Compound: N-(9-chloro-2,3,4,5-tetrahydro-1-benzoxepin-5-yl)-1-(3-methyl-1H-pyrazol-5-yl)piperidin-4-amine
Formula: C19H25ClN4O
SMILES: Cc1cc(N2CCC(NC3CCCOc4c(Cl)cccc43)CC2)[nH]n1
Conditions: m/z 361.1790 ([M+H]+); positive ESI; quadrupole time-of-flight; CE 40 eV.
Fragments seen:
intense, >30% at m/z 110.0721 [C5H8N3+]	145.0658 [C10H9O+]	146.0733	164.1188 [C9H14N3+]	181.0422 [C10H10ClO+].
moderate, 5-30% at m/z 117.0709 [C9H9+]	125.0161 [C7H6Cl+]	136.0882	141.0110 [C7H6ClO+]	153.0473 [C9H10Cl+].
faint, <5% at m/z 115.0548 [C9H7+]	127.0550 [C10H7+]	131.0500 [C9H7O+]	162.1026 [C9H12N3+]	181.1455 [C9H17N4+].
